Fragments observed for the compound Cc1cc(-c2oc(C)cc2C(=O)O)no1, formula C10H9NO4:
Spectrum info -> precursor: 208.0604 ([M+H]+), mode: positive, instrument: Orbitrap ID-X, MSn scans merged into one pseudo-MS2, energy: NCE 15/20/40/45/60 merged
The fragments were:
Product m/z;I
43.0178;251
51.0229;69
52.0307;85
79.0177;96
80.0256;73
128.0342;147
190.0498;1000
208.0606;163
